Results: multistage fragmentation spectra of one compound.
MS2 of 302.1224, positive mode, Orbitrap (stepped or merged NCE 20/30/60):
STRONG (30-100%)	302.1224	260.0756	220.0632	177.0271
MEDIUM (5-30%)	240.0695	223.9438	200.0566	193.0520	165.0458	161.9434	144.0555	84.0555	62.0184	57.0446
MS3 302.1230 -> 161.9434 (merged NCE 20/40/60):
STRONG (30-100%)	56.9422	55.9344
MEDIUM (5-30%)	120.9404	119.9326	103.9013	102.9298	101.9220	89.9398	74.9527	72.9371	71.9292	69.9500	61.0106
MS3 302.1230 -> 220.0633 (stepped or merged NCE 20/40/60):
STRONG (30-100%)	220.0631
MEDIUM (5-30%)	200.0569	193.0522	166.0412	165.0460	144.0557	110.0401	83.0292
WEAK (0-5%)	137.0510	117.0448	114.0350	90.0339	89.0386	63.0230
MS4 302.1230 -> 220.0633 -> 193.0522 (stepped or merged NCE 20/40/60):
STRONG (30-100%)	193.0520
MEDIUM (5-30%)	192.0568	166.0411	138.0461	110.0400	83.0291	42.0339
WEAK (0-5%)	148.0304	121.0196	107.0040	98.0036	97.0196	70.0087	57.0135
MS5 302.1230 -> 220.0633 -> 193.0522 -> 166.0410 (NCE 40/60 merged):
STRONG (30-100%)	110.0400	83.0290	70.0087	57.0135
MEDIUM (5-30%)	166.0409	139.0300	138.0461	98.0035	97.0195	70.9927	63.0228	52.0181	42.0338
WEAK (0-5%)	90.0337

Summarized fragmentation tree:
C12H15F3N5O+ -(C3H8F2)-> C9H7FN5O+ -(CHN)-> C8H6FN4O+ -(CHN)-> C7H5FN3O+
Give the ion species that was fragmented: [M+H]+. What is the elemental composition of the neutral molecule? C12H14F3N5O. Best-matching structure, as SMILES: Cc1[nH]nc(C(F)(F)F)c1C(=O)Nc1cnn(C(C)C)c1.
